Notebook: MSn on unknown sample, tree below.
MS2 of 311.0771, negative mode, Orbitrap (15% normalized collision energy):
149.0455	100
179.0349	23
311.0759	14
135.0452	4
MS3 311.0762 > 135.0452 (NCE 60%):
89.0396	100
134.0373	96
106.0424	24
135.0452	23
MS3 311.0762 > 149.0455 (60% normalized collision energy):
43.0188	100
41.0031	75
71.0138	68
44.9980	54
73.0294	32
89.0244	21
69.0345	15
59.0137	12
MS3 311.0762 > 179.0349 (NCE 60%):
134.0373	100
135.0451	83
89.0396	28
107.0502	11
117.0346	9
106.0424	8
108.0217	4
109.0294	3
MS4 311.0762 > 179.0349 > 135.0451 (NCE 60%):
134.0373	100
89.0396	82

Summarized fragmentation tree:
C14H15O8- -(C6H8O6)-> C8H7O2-
C14H15O8- -(C9H6O3)-> C5H9O5-
C14H15O8- -(C5H8O4)-> C9H7O4- -(CO2)-> C8H7O2-
Q: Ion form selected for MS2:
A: [M-H]-
Q: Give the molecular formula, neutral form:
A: C14H16O8
Q: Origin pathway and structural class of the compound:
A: Shikimates and Phenylpropanoids / Phenylpropanoids (C6-C3)
Q: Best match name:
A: 4-[(E)-3-(3,4-dihydroxyphenyl)prop-2-enoyl]oxy-2,3-dihydroxy-2-methylbutanoic acid
Q: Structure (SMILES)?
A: CC(O)(C(=O)O)C(O)COC(=O)C=Cc1ccc(O)c(O)c1
Q: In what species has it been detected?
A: Bidens pilosa
